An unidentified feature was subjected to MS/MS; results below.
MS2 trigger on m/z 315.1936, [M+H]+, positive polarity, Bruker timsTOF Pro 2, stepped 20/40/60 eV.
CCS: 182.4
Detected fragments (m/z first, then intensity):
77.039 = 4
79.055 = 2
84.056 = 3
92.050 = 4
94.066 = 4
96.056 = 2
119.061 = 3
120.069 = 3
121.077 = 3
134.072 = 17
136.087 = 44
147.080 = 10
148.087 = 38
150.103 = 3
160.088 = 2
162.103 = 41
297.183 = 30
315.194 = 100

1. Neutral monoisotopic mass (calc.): 314.1855
2. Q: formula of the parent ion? C16H23N6O+
3. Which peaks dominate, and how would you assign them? 162.103 C9H12N3+; 148.087 C8H10N3+; 136.087 C7H10N3+
4. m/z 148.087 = C8H10N3+
5. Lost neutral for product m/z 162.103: C7H11N3O
6. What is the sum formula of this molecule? C16H22N6O
7. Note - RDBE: 9
8. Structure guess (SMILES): Cc1nnc(C2CC(O)C(CNc3cc4c(nn3)CCC4)C2)[nH]1
